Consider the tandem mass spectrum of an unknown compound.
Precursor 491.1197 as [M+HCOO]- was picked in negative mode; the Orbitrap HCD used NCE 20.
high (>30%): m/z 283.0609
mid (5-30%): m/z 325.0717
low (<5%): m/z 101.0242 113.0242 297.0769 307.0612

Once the [M+HCOO]- adduct is accounted for, M = 491.1197 - 44.9982 = 446.1215 Da.
5 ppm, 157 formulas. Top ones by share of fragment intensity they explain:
C13H24FN4O10P +0.2 ppm, 100%
C17H19N8O5P -0.2 ppm, 100%
C22H22O10 +0.4 ppm, 100%
C18H19ClN8O4 -0.6 ppm, 100%
C16H15FN10O5 +0.9 ppm, 100%
Parsimony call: C22H22O10 (+0.4 ppm, RDBE 12) beats C17H19N8O5P, which covers the fragments equally but needs more heteroatom kinds.
Fragment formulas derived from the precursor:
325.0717 C18H13O6-, loss of C5H10O6
283.0609 C16H11O5-, loss of C7H12O7
Superclass/class: Anthracenes
Anyone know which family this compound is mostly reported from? Polygonaceae
Matched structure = Rheochrysin, C22H22O10, c12c(OC3OC(CO)C(O)C(O)C3O)cc(OC)cc1C(=O)c1cc(C)cc(O)c1C2=O
